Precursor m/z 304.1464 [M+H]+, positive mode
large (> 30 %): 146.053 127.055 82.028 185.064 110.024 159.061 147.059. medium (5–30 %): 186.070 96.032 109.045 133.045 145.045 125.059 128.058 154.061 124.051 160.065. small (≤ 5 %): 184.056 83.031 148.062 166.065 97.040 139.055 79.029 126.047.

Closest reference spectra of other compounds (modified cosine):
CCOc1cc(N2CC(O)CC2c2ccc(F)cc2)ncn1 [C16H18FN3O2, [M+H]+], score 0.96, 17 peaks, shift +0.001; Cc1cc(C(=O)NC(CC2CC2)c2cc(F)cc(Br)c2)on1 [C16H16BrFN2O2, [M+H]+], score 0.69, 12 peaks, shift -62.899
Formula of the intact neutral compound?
C16H18FN3O2
Which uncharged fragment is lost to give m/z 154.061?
C10H11F
Can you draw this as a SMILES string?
CCOc1cc(N2CC(O)CC2c2cccc(F)c2)ncn1
Which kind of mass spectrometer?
Bruker timsTOF Pro 2
Energy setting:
60 eV
Collision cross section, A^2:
167.4
